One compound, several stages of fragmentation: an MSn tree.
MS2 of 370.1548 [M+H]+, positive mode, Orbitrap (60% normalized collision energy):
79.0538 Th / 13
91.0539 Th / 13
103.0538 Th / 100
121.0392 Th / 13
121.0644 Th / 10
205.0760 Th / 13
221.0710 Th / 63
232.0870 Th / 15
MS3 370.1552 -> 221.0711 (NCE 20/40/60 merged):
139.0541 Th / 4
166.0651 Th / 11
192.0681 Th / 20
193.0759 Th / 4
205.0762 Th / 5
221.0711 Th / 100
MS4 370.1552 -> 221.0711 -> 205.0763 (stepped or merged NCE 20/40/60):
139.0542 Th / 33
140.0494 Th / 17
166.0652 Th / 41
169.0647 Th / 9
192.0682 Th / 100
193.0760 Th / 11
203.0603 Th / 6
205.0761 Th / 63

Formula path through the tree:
C23H20N3O2+ -(C9H11NO)-> C14H9N2O+ -(O)-> C14H9N2+
{"formula": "C23H19N3O2", "smiles": "c1ccc(C2COC(c3cccc(C4=NC(c5ccccc5)CO4)n3)=N2)cc1"}
